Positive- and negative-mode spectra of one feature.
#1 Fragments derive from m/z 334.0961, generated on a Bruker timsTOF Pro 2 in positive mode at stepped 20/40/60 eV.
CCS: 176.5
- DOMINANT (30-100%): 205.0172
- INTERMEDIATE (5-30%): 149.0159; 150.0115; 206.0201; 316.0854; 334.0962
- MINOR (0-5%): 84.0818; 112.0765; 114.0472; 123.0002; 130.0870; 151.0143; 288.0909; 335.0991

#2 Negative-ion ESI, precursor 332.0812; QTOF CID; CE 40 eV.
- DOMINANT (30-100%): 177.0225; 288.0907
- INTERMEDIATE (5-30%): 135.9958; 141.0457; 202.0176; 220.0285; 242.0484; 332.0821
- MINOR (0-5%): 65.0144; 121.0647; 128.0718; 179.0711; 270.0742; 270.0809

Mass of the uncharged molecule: 333.0888 from 334.0961 as [M+H]+; 333.0885 from 332.0812 as [M-H]-.
1. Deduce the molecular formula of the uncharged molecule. C16H16ClN3O3
2. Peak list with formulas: from the [M-H]- precursor, 288.0907 C15H15ClN3O-; 220.0285 C10H7ClN3O-; 202.0176 C10H5ClN3-; 177.0225 C9H6ClN2-; 141.0457 C9H5N2-
3. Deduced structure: O=C(O)C1CCCN(C(=O)c2cc(-c3ccccc3Cl)[nH]n2)C1
